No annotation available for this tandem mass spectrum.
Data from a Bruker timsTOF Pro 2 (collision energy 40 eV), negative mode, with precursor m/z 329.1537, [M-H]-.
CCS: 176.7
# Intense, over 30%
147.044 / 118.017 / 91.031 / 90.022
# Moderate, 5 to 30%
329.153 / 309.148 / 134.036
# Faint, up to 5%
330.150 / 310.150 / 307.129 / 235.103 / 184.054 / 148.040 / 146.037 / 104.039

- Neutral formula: C16H19FN6O
- Structure, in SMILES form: Cn1cc(CN2CC(F)CC2CNC(=O)c2cc(C#N)c[nH]2)cn1
